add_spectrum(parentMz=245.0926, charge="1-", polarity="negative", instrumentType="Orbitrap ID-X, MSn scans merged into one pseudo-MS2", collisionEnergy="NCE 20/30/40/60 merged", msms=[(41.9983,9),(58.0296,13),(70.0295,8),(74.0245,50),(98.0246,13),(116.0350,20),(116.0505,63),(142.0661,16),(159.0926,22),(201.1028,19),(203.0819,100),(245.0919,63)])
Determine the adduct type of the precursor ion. [M-H]-. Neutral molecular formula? C13H14N2O3. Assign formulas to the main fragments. 203.0819 C11H11N2O2-, 116.0505 C8H6N-, 74.0245 C2H4NO2-. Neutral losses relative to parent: C2H2O (ketene) to 203.0819. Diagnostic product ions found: 74.0245 = glycinate, 41.9983 = cyanate. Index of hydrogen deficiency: 8. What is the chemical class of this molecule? Amino acids, peptides, and analogues. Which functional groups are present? carboxylic acid, amide, benzene ring, indole. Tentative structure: CC(=O)NC(Cc1c[nH]c2ccccc12)C(=O)O. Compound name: N-Acetyl-DL-tryptophan.
